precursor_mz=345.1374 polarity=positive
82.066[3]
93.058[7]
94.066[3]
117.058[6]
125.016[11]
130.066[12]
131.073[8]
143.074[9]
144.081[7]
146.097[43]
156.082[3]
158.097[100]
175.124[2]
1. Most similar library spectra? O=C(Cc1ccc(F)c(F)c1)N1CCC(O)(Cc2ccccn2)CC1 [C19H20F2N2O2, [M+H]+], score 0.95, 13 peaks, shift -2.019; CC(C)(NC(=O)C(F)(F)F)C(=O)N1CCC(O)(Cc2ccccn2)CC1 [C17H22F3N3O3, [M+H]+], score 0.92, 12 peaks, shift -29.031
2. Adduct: [M+H]+
3. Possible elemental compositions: C17H26ClO3P (-2.0 ppm), C19H21ClN2O2 (+2.8 ppm), C14H22Cl2N6 (+5.3 ppm), C20H16N4O2 (+8.1 ppm); 72 CHNOPSFCl formulas within 10 ppm
4. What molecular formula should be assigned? C19H21ClN2O2
5. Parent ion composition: C19H22ClN2O2+
6. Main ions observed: 158.097 C11H12N+; 146.097 C10H12N+; 144.081 C10H10N+; 143.074 C10H9N+; 131.073 C9H9N+; 130.066 C9H8N+; 125.016 C7H6Cl+; 93.058 C6H7N+
7. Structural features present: amide; alcohol; benzene ring; pyridine; piperidine; aryl chloride
8. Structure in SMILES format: O=C(Cc1ccc(Cl)cc1)N1CCC(O)(Cc2ccccn2)CC1
9. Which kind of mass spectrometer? Bruker timsTOF Pro 2
10. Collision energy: 40 eV
